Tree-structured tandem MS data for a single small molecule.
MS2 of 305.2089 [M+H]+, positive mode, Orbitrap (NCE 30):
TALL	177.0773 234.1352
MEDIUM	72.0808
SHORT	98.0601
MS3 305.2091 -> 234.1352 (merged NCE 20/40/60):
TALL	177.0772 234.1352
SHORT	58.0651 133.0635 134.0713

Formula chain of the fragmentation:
C15H25N6O+ -(C4H9N)-> C11H16N5O+
formula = C15H24N6O
smiles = CN1CCN(c2nccc(CNC(=O)N3CCCC3)n2)CC1
